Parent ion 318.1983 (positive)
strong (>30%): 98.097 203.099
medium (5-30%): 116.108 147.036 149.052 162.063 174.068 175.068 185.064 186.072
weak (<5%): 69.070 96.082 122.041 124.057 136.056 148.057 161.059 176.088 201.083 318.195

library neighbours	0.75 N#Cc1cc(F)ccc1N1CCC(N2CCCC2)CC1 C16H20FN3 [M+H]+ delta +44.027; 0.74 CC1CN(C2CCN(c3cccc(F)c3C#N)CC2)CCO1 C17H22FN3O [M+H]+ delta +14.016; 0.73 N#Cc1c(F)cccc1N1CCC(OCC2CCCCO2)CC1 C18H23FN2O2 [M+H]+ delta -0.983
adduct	[M+H]+
neutral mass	317.1903
formula	C18H24FN3O
smiles	N#Cc1cc(F)ccc1N1CCC(OCCN2CCCC2)CC1
instrument	Bruker timsTOF Pro 2
collision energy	40 eV
ccs	172.5
